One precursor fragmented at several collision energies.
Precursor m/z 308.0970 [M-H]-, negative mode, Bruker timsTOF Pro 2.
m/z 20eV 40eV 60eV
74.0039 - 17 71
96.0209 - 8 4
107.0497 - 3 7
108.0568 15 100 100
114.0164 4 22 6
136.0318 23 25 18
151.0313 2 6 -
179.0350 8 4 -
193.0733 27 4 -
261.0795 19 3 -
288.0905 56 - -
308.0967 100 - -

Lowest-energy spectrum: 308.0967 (C13H12F2N5O2-) on top. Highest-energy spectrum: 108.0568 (C5H6N3-) on top.
formula	C13H13F2N5O2
smiles	O=C(NCC1CCC(c2ncn[nH]2)O1)c1ncc(F)cc1F
